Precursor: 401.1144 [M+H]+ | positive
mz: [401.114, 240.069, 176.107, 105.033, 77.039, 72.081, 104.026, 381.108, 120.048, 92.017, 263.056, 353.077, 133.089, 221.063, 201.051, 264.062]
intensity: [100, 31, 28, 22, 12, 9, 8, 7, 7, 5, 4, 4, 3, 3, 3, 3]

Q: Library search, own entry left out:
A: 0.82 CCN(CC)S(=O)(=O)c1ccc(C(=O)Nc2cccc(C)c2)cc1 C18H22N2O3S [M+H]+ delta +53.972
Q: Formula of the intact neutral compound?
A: C18H19F3N2O3S
Q: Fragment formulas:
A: 240.069 C11H14NO3S+; 105.033 C7H5O+; 77.039 C6H5+
Q: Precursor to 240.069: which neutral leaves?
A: C7H6F3N
Q: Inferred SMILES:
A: CCN(CC)S(=O)(=O)c1ccc(C(=O)Nc2cccc(C(F)(F)F)c2)cc1
Q: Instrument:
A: Bruker timsTOF Pro 2
Q: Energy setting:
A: stepped 20/40/60 eV
Q: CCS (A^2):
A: 190.3
